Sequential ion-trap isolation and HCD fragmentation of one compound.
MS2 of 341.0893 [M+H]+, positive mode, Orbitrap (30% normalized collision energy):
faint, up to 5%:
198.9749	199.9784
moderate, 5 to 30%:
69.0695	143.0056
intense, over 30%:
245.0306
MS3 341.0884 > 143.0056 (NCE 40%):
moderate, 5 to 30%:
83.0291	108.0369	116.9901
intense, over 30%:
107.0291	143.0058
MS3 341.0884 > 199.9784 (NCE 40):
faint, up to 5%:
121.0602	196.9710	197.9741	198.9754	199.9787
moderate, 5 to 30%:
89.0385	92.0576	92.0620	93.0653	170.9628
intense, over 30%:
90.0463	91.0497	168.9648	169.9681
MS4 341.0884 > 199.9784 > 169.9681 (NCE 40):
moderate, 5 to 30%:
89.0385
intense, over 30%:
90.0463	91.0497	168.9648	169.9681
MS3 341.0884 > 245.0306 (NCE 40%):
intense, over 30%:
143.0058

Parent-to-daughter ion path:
C16H19ClFN2OS+ -(C9H14N2OS)-> C7H5ClF+
C16H19ClFN2OS+ -(C6H8O)-> C10H11ClFN2S+
{"formula": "C16H18ClFN2OS", "smiles": "C1CN(C(=O)C2CCCC2)C(SCc2c(F)cccc2Cl)=N1"}
